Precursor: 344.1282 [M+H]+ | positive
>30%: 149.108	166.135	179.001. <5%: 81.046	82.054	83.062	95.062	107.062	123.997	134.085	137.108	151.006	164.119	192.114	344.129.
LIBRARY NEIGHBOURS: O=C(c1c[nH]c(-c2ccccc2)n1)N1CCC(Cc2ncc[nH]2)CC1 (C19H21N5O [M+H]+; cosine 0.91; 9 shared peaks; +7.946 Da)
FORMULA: C17H18ClN5O
SMILES: N1(C(=O)c2n[nH]c3ccc(Cl)cc23)CCC(Cc2ncc[nH]2)CC1
INSTRUMENT: Bruker timsTOF Pro 2
COLLISION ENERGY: 40 eV
CCS: 181.2
